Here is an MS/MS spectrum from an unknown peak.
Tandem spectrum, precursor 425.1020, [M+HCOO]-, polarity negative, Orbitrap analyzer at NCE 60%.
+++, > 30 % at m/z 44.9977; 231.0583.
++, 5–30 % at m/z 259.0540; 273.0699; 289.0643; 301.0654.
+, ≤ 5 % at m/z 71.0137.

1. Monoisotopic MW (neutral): 380.1027
2. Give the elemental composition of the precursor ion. C20H22ClO8-
3. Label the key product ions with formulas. 301.0654 C17H14ClO3-; 289.0643 C16H14ClO3-; 273.0699 C16H14ClO2-; 259.0540 C15H12ClO2-; 231.0583 C14H12ClO-
4. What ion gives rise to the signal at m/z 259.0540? C15H12ClO2-
5. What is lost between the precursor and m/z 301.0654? C3H8O5
6. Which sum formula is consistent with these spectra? C19H21ClO6
7. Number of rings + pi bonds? 9
8. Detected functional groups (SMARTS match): phenol, alcohol, benzene ring, aryl chloride
9. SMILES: OC1C(O)C(CO)OC(c2ccc(Cl)c(Cc3ccc(O)cc3)c2)C1O
